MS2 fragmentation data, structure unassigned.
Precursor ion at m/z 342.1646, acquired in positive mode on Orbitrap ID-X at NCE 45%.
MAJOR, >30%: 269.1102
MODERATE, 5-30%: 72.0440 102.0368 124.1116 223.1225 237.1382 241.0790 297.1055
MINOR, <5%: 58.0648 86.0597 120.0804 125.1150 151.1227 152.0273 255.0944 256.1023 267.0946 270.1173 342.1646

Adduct [M+H]+ -> M = 342.1646 - 1.0073 = 341.1573 Da
20 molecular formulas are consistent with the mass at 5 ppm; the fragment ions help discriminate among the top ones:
C19H23N3OS +3.3 ppm, 98%
C11H19N9O4 +3.9 ppm, 76%
C9H21F2N9OS +4.5 ppm, 93%
Top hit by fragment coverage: C19H23N3OS [+3.3 ppm, RDBE 10]
Major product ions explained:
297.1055 C17H17N2OS+, loss of dimethylamine or ethylamine (C2H7N)
270.1173 C16H18N2S+, loss of C3H6NO
269.1102 C16H17N2S+, loss of C3H7NO
241.0790 C14H13N2S+, loss of C5H11NO
223.1225 C15H15N2+, loss of C4H9NOS
102.0368 C4H8NS+, loss of C15H16N2O
72.0440 C3H6NO+, loss of C16H18N2S
58.0648 C3H8N+, loss of C16H16N2OS
Structure: Cc1cccc(-c2nc3c(c(SCC(=O)N(C)C)n2)CCCC3)c1 (C19H23N3OS).
